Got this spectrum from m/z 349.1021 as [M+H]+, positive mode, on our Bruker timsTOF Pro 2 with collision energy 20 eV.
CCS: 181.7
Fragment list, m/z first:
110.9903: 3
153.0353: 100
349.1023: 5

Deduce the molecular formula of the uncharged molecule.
C17H17FN2O3S
What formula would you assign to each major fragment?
153.0353 C8H6FO2+
What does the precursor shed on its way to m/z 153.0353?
C9H12N2OS
Propose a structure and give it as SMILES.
O=C(c1ccc(OC)cc1F)N1CCN(C(=O)c2cccs2)CC1
Identified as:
1-(2-fluoro-4-methoxybenzoyl)-4-(thiophene-2-carbonyl)piperazine
